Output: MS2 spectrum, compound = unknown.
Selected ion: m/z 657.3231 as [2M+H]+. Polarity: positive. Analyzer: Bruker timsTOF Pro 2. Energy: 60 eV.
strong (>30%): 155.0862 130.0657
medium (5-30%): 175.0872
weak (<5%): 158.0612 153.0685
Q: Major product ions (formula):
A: 175.0872 C10H11N2O+, 155.0862 C12H11+, 130.0657 C9H8N+
Q: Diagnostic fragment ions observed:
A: 130.0657 = indolylmethyl (quinolinium)
Q: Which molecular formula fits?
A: C22H20N2O
Q: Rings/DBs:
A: 14
Q: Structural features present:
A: amide; benzene ring; indole
Q: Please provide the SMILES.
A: CC(NC(=O)Cc1c[nH]c2ccccc12)c1ccc2ccccc2c1
